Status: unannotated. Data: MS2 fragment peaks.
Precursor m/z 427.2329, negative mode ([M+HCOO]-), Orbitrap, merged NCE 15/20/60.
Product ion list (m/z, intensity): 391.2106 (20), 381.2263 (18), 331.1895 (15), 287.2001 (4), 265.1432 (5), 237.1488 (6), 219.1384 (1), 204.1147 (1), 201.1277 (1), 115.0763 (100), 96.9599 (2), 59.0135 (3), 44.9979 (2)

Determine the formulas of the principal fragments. 381.2263 C21H33O6-; 331.1895 C20H27O4-; 265.1432 C15H21O4-; 237.1488 C14H21O3-; 115.0763 C6H11O2-. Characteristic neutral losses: CH2O2 (formic acid from the adduct) to 381.2263. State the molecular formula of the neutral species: C21H34O6. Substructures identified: ester, alcohol. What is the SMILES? CCCCCC(=O)OC1C=C2COC(O)C2(O)C2(C)C(O)CCC(C)(C)C12.
